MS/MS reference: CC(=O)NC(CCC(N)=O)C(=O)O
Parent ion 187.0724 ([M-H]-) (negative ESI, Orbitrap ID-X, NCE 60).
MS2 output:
84.0449:5 | 58.0294:91 | 41.9981:100
